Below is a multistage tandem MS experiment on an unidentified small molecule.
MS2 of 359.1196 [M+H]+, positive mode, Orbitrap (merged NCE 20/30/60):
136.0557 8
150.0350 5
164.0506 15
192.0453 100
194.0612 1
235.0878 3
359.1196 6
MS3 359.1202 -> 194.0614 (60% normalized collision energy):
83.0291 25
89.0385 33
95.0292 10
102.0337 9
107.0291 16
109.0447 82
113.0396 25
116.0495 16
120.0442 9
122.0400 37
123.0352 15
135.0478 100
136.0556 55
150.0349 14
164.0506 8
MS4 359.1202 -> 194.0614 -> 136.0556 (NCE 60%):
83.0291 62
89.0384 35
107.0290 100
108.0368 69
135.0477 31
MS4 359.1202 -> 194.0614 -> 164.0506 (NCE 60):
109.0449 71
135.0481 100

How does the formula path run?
C19H17F2N2O3+ -(C9H8FNO)-> C10H9FNO2+ -(C2H2O2)-> C8H7FN+
C19H17F2N2O3+ -(C9H8FNO)-> C10H9FNO2+ -(CH2O)-> C9H7FNO+
formula: C19H16F2N2O3
smiles: O=C1CCc2cc(C(=O)N3CCOc4cccc(F)c4C3)c(F)cc2N1
